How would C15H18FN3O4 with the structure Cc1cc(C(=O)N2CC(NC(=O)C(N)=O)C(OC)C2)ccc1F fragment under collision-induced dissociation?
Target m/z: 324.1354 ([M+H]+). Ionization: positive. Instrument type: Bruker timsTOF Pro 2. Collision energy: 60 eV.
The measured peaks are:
major [above 30% of base peak] at m/z 137.040 [C8H6FO+]; 109.045 [C7H6F+].
moderate [5-30%] at m/z 137.052; 83.029.
minor [below 5%] at m/z 89.039 [C7H5+].
